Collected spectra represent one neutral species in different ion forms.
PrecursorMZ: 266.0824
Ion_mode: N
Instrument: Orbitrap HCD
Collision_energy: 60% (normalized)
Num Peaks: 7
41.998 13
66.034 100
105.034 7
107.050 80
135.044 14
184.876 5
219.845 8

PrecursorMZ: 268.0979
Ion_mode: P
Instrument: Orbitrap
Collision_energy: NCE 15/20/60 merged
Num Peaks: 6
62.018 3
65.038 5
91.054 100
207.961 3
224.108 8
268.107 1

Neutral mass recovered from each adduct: 267.0897 from 266.0824 as [M-H]-; 267.0906 from 268.0979 as [M+H]+.
Formula: C13H14FNO4
Fragments: from the [M-H]- precursor, 135.044 C8H7O2-, 107.050 C7H7O-, 105.034 C7H5O-, 66.034 C4H4N-, 41.998 CNO-
Smiles: O=C(O)C1CC(F)CN1C(=O)OCc1ccccc1
